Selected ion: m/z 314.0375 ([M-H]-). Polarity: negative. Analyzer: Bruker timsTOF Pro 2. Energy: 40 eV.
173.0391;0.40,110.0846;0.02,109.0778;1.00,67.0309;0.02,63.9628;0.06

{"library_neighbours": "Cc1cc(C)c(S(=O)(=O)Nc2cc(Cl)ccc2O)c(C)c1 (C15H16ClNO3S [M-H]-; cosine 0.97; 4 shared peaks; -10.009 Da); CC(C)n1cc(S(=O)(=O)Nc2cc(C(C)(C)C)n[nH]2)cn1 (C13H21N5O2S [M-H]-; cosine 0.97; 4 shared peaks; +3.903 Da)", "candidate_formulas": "C12H14ClN3O3S (+1.1 ppm), C10H16ClF2N3S2 (+1.8 ppm), C8H7F2N9OS (-4.6 ppm); 68 CHNOPSFCl formulas within 10 ppm", "formula": "C12H14ClN3O3S", "precursor_ion": "C12H13ClN3O3S-", "smiles": "CC(C)n1cnc(S(=O)(=O)Nc2c(O)cccc2Cl)c1"}
